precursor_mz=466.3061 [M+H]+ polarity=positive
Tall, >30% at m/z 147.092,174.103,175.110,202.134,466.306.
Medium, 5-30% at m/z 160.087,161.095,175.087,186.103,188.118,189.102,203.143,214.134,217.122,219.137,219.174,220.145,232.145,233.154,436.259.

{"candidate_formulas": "C28H39N3O3 (-0.7 ppm), C25H46ClF2NS (-4.2 ppm), C27H44ClNO3 (-4.6 ppm); 31 CHNOPSFCl formulas within 5 ppm", "formula": "C28H39N3O3", "fragments": "202.134 C12H16N3+; 174.103 C10H12N3+; 147.092 C9H11N2+", "groups": "ketone, phenol, alcohol, benzene ring, imidazole", "smiles": "Cc1cc2nc(NCCCO)n(CC(=O)c3cc(C(C)(C)C)c(O)c(C(C)(C)C)c3)c2cc1C", "instrument": "Orbitrap ID-X", "collision_energy": "NCE 20/60/75 merged"}
